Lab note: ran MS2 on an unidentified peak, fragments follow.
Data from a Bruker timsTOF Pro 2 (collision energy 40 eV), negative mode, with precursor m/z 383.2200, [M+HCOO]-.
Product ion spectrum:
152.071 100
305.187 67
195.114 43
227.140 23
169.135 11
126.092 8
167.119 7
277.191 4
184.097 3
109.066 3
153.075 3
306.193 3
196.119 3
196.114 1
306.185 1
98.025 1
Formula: C18H30N2O4
Smiles: COC(=O)C1CCC(C(=O)NCCNC(=O)CC2CCCC2)CC1
